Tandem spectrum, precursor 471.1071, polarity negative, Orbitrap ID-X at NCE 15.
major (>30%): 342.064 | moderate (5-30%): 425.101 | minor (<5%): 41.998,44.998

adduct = [M+HCOO]-
formula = C21H19ClN4O4
rdbe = 14
groups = amide; methoxy; urea; benzene ring; pyridine; aryl chloride
smiles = COc1cc2nccc(Oc3ccc(NC(=O)NC4CC4)c(Cl)c3)c2cc1C(N)=O
name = Lenvatinib
